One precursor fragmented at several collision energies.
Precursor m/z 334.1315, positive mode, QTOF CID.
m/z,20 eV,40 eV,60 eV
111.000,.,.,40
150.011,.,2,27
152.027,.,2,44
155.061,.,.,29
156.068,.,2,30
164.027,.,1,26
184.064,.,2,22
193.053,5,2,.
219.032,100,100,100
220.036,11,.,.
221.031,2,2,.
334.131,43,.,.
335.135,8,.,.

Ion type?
[M+H]+
MS2 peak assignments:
219.032 C11H8ClN2O+; 156.068 C10H8N2+; 155.061 C10H7N2+; 111.000 C6H4Cl+
Formula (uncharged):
C17H20ClN3O2
Candidate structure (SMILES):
Cc1c(C(=O)NCC2CCCOC2)cnn1-c1cccc(Cl)c1
